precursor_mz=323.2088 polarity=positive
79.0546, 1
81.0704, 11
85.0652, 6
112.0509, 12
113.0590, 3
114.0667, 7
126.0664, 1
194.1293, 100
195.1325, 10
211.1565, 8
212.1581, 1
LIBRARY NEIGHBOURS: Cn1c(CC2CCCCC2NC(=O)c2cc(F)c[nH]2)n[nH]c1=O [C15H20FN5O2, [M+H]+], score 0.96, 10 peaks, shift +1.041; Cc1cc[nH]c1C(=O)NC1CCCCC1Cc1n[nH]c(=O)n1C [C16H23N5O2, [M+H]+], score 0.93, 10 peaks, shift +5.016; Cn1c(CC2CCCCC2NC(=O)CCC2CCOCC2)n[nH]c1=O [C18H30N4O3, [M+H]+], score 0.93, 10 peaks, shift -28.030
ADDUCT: [M+H]+
NEUTRAL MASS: 322.2005
FORMULA: C16H26N4O3
FRAGMENTS: 211.1565 C10H19N4O+, 194.1293 C10H16N3O+, 114.0667 C4H8N3O+, 113.0590 C6H9O2+, 112.0509 C4H6N3O+, 85.0652 C5H9O+, 81.0704 C6H9+
SMILES: Cn1c(CC2CCCCC2NC(=O)C2CCOCC2)n[nH]c1=O
INSTRUMENT: Bruker timsTOF Pro 2
COLLISION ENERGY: 40 eV
CCS: 182.6
